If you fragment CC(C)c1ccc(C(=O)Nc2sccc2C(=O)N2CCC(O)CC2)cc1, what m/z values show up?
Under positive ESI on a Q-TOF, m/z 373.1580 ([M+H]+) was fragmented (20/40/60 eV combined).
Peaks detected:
High (over 30%): 102.092 [C5H12NO+], 147.081 [C10H11O+], 272.075 [C15H14NO2S+] | Mid (5 to 30%): 84.081 [C5H10N+], 91.055 [C7H7+], 119.086 [C9H11+] | Low (up to 5%): 117.070 [C9H9+], 132.057 [C9H8O+], 274.073, 373.159 [C20H25N2O3S+]
Ion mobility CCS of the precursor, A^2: 197.0
